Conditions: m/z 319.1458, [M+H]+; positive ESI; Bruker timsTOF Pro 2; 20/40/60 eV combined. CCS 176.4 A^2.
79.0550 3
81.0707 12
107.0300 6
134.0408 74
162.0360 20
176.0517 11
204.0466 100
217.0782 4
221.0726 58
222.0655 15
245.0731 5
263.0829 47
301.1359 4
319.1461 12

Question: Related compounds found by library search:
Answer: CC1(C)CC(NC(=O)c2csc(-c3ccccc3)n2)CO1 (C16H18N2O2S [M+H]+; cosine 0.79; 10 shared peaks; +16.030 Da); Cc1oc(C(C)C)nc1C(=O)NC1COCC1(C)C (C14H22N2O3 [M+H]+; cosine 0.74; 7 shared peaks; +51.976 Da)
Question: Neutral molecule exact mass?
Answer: 318.1380
Question: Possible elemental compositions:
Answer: C17H19FN2O3 (+1.7 ppm), C12H25F2O5P (-7.1 ppm), C10H24F2N4OS2 (+8.1 ppm); 45 CHNOPSFCl formulas within 10 ppm
Question: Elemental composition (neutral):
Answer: C17H19FN2O3
Question: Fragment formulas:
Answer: 221.0726 C11H10FN2O2+; 204.0466 C11H7FNO2+; 134.0408 C8H5FN+
Question: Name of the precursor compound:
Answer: N-(5,5-dimethyloxolan-3-yl)-2-(2-fluorophenyl)-5-methyl-1,3-oxazole-4-carboxamide
Question: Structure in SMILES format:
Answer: N(C(=O)c1nc(-c2ccccc2F)oc1C)C1COC(C)(C)C1
